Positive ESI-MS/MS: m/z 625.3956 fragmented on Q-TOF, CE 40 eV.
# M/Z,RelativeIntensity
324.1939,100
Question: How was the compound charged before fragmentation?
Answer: [2M+Na]+
Question: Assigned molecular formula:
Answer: C19H27NO2
Question: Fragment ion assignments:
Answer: 324.1939 C19H27NNaO2+
